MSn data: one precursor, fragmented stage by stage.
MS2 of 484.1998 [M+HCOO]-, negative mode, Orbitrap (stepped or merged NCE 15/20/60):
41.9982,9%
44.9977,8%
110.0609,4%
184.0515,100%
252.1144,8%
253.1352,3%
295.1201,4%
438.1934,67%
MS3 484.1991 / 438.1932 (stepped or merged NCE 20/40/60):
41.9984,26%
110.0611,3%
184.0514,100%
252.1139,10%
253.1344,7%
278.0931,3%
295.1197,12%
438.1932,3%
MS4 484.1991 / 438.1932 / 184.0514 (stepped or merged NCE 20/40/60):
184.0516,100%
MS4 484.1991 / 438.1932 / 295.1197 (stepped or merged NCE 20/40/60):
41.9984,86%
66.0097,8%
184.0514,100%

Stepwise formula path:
C27H26N5O4-, minus CH2O2 gives C26H24N5O2-, minus C16H18N2O gives C10H6N3O-
C27H26N5O4-, minus CH2O2 gives C26H24N5O2-, minus C10H9N gives C16H15N4O2-
Q: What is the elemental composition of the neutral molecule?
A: C26H25N5O2
Q: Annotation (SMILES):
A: c1cccc2c1oc1c(N3CCC(C(=O)NCCc4c[nH]c5ccccc45)CC3)ncnc12
